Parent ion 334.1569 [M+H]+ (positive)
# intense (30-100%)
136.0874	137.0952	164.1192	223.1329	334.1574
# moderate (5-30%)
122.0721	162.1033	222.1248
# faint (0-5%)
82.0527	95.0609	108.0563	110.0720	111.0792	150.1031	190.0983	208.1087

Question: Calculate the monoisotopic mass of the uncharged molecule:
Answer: 333.1489
Question: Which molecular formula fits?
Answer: C17H20FN3O3
Question: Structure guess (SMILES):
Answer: COC(=O)C1CCc2nnc(C(C)Oc3ccc(F)cc3)n2CC1
Question: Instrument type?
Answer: Bruker timsTOF Pro 2
Question: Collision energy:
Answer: stepped 20/40/60 eV
Question: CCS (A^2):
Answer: 178.3
